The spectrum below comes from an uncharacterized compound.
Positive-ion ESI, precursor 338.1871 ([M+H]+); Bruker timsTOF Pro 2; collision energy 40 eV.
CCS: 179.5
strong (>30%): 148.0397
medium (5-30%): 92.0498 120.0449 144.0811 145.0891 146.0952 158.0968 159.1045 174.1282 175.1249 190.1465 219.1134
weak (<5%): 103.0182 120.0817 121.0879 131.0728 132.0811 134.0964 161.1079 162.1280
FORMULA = C20H23N3O2
SMILES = CCC1CN(C)c2ccccc2CN1C(=O)c1cccc(C(N)=O)c1
